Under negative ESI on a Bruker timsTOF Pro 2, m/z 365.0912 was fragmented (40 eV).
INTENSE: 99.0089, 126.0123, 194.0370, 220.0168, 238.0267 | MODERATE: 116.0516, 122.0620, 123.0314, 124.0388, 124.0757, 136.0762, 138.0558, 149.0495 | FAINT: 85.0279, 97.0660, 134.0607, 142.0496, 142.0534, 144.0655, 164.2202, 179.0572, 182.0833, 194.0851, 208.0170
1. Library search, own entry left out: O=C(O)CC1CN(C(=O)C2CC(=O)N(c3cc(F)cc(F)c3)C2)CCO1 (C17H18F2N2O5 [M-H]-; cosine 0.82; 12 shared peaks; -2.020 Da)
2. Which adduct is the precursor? [M-H]-
3. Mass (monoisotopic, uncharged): 366.0982
4. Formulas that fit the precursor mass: C17H19ClN2O5 (+0.6 ppm), C14H21F2N2O3PS (+1.7 ppm), C15H15F5N2O3 (-4.9 ppm), C9H24FN4O4PS2 (+6.6 ppm); 138 CHNOPSFCl formulas within 10 ppm
5. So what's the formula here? C17H19ClN2O5
6. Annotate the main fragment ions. 220.0168 C11H7ClNO2-, 194.0370 C10H9ClNO-, 138.0558 C7H8NO2-, 136.0762 C8H10NO-, 126.0123 C6H5ClN-, 124.0388 C6H6NO2-, 116.0516 C8H6N-, 99.0089 C4H3O3-
7. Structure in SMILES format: O=C(O)CC1CN(C(=O)C2CC(=O)N(c3ccccc3Cl)C2)CCO1
